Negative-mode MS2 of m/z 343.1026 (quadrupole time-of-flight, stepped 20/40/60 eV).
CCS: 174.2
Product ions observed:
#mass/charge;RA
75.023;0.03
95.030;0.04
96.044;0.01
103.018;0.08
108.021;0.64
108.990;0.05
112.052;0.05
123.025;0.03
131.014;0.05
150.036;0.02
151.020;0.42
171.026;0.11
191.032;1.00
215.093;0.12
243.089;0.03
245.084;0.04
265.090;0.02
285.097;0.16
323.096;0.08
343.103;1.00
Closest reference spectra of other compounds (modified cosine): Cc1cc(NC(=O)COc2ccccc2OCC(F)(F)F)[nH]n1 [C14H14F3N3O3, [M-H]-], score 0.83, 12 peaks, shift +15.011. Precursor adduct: [M-H]-. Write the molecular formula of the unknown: C14H15F3N4O3. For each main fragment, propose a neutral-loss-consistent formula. 285.097 C12H12F3N4O-, 191.032 C8H6F3O2-, 151.020 C8H4FO2-. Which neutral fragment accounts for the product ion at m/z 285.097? C2H2O2. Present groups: amide, benzene ring, trifluoromethyl. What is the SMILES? c1(C)nc(NC(=O)COc2ccccc2OCC(F)(F)F)n(C)n1.
